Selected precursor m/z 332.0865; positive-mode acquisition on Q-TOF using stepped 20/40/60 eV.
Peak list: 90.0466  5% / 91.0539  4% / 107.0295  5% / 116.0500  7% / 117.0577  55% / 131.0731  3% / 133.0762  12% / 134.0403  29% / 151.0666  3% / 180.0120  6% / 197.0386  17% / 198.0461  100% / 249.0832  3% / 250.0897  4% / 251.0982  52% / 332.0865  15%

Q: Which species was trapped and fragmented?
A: [M+H]+
Q: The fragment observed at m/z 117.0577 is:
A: C8H7N+
Q: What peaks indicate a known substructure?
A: 91.0539 = benzyl/tropylium
Q: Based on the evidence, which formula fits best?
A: C16H14FN3O2S
Q: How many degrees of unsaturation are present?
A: 11
Q: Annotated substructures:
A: aniline nitrogen; nitrile; sulfonamide; benzene ring; aryl fluoride
Q: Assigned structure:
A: N#Cc1cc(F)ccc1CN1CCc2ccc(S(N)(=O)=O)cc21
